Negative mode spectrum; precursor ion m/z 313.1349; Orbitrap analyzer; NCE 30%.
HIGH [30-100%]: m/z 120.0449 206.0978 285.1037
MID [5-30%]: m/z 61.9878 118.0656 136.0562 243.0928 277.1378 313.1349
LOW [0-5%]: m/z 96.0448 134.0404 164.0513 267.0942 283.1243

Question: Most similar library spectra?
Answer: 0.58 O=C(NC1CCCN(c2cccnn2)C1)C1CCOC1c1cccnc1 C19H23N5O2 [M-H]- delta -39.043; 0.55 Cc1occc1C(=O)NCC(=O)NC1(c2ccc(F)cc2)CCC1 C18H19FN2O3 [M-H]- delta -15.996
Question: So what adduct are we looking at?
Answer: [M-H]-
Question: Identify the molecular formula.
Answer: C18H19FN2O2
Question: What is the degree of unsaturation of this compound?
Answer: 10
Question: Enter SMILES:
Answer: Fc1cc(CNC(=O)C2CCOC2c2ccncc2)ccc1C
